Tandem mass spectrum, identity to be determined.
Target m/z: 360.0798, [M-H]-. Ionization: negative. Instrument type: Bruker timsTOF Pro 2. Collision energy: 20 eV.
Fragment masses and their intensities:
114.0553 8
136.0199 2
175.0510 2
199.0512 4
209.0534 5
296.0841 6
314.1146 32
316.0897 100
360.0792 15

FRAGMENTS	316.0897 C16H12F2N3O2-; 296.0841 C16H11FN3O2-; 209.0534 C10H7F2N2O-; 199.0512 C11H7N2O2-; 114.0553 C5H8NO2-
FORMULA	C17H13F2N3O4
RDBE	12
SMILES	c1ccc(F)c(N2CCC(NC(=O)c3ccc(C(=O)O)nc3)C2=O)c1F
